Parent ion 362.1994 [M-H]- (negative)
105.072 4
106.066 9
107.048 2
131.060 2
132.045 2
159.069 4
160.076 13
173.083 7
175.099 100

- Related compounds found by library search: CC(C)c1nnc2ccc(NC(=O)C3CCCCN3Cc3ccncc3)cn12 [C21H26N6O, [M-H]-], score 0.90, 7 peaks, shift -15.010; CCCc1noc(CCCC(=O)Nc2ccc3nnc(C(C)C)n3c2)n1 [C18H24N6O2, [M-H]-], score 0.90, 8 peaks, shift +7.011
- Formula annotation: C21H25N5O
- Structure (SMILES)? CC(C)c1nnc2ccc(NC(=O)N3CCCc4ccccc4CC3)cn12
- Which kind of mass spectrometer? Bruker timsTOF Pro 2
- Which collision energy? 60 eV
- Collision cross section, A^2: 197.9
